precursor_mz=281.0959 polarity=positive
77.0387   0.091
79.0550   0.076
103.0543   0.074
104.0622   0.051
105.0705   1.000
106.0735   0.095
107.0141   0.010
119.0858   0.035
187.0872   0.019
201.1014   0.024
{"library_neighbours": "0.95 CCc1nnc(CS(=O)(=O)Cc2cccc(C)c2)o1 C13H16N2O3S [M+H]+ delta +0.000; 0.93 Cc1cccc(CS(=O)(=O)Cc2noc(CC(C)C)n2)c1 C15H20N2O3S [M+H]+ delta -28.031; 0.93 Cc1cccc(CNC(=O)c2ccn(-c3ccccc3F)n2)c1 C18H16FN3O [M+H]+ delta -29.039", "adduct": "[M+H]+", "candidate_formulas": "C13H16N2O3S (+1.6 ppm), C13H14ClFN4 (-1.7 ppm), C12H18ClFO4 (+3.1 ppm), C10H14F2N2O5 (+5.5 ppm); 34 CHNOPSFCl formulas within 10 ppm", "formula": "C13H16N2O3S", "rdbe": "7", "groups": "sulfone; benzene ring", "smiles": "C(C)c1nnc(CS(=O)(=O)Cc2ccccc2C)o1", "instrument": "Bruker timsTOF Pro 2", "collision_energy": "40 eV", "ccs": "156.7"}
